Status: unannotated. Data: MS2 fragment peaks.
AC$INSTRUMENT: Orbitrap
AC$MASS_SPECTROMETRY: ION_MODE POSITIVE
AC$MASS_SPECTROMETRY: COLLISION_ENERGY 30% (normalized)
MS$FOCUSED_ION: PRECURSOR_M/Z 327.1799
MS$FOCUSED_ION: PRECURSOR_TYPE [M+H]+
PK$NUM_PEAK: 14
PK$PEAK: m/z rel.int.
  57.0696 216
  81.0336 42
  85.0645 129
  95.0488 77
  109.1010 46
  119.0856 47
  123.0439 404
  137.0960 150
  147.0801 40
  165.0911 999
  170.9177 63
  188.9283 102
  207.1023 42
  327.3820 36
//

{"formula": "C17H26O6", "class": "Prenol lipids / Monoterpenoids", "smiles": "CC(=O)OC1C=C(CO)C(=O)C(OC(=O)CC(C)C)C1C(C)C", "name": "[5-acetyloxy-3-(hydroxymethyl)-2-oxo-6-propan-2-ylcyclohex-3-en-1-yl] 3-methylbutanoate"}
